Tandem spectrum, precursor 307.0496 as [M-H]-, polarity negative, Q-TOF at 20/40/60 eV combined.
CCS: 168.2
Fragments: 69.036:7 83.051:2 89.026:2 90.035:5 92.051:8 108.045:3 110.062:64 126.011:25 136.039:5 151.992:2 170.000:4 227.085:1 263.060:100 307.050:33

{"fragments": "263.060 C13H12ClN2O2-; 126.011 C6H5ClN-; 110.062 C6H8NO-; 92.051 C6H6N-; 90.035 C6H4N-", "formula": "C14H13ClN2O4", "groups": "carboxylic acid, amide, benzene ring, aryl chloride", "smiles": "Cc1noc(C)c1CC(=O)Nc1cc(C(=O)O)ccc1Cl"}
